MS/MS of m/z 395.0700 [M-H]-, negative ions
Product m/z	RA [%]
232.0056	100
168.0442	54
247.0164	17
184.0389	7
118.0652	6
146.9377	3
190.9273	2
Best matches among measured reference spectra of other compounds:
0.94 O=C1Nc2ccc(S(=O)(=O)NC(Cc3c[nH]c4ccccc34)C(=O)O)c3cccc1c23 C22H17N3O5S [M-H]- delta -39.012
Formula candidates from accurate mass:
C20H16N2O5S (-1.8 ppm), C13H18F5O6P (+2.9 ppm), C12H15ClF2N6O5 (+3.1 ppm); 113 CHNOPSFCl formulas within 5 ppm
Deduce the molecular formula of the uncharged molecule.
C20H16N2O5S
Formula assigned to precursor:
C20H15N2O5S-
Structure, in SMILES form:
O=C1Nc2ccc(S(=O)(=O)NC(Cc3ccccc3)C(=O)O)c3cccc1c23
MS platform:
Orbitrap ID-X
Collision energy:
30% (normalized)
